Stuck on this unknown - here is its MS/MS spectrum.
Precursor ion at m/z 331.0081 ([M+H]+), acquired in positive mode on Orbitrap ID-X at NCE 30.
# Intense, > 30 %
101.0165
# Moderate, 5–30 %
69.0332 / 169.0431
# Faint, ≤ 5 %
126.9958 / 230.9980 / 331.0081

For [M+H]+ the neutral molecule weighs 331.0081 - 1.0073 = 330.0008.
Taking C13H12Cl2N2O2S from the 59 candidates at 5 ppm (+3.5 ppm error, RDBE 8).
Consistent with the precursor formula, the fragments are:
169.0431 C7H9N2OS+, loss of C6H4Cl2O
101.0165 C3H5N2S+, loss of C10H8Cl2O2
69.0332 C4H5O+, loss of C9H8Cl2N2OS
Observed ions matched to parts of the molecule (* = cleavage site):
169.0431 *CCCC(=O)Nc1nccs1
101.0165 *Nc1nccs1
69.0332 *CCCC(*)=O
Formula C13H12Cl2N2O2S - structure O=C(CCCOc1ccc(Cl)cc1Cl)Nc1nccs1.
